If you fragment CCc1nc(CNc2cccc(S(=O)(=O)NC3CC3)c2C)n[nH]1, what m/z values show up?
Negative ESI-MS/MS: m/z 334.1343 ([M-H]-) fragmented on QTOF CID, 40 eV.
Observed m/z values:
mz_array <- c(225.070, 170.028, 214.122, 105.059, 106.066, 92.052, 63.963, 120.012)
intensity_array <- c(100, 92, 22, 15, 12, 8, 7, 7)
